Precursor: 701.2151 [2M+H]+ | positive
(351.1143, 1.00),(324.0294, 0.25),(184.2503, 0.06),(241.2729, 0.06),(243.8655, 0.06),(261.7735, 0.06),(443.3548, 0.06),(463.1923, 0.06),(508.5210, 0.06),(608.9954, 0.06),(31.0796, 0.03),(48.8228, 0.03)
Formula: C15H18N4O4S
Instrument: Bruker timsTOF Pro 2
Collision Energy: 40 eV
Ccs: 237.6
